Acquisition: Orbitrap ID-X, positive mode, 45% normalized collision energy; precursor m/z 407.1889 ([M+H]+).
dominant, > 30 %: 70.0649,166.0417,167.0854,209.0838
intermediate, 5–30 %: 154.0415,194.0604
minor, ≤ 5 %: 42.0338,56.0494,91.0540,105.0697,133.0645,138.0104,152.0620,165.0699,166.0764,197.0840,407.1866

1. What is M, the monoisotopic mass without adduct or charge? 406.1812
2. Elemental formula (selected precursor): C25H28ClN2O+
3. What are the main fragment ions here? 209.0838 C11H14ClN2+, 167.0854 C13H11+, 166.0417 C9H9ClN+, 154.0415 C8H9ClN+, 70.0649 C4H8N+
4. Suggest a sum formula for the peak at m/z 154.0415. C8H9ClN+
5. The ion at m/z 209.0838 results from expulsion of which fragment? C14H14O
6. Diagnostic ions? 91.0540 = benzyl/tropylium
7. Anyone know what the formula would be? C25H27ClN2O
8. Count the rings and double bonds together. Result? 13
9. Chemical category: Diphenylmethanes
10. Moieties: alcohol, tertiary amine, aniline nitrogen, benzene ring, piperazine, aryl chloride
11. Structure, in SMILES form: OC(CN1CCN(c2cccc(Cl)c2)CC1)C(c1ccccc1)c1ccccc1
